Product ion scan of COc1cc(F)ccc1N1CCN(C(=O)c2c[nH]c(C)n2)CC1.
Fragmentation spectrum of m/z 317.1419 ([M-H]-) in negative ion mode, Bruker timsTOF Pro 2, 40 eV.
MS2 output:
81.045 (635) [C4H5N2-]
124.051 (78) [C5H6N3O-]
125.027 (618)
150.068 (999)
152.051 (280)
195.096 (50)
215.049 (142)
217.063 (125)
CCS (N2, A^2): 201.7
